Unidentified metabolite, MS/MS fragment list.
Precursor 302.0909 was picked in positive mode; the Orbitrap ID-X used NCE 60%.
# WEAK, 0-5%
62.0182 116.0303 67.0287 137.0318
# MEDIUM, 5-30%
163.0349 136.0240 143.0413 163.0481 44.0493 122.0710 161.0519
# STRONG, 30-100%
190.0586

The [M+H]+ assignment implies a neutral mass of 302.0909 - 1.0073 = 301.0836 Da.
Of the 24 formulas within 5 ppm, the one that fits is C13H11F4N3O (-0.7 ppm, RDBE 8).
Major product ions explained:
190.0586 C7H7F3N3+, loss of C6H5FO
143.0413 C6H5F2N2+, loss of C7H7F2NO
122.0710 C6H8N3+, loss of C7H4F4O
44.0493 C2H6N+, loss of C11H6F4N2O
Possible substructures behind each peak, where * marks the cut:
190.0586 *CCNc1cc(C(F)(F)F)ncn1
122.0710 *CCNc1cc(*)ncn1
Answer: N-[2-(4-fluorophenoxy)ethyl]-6-(trifluoromethyl)pyrimidin-4-amine; C13H11F4N3O; Fc1ccc(OCCNc2cc(C(F)(F)F)ncn2)cc1
Remember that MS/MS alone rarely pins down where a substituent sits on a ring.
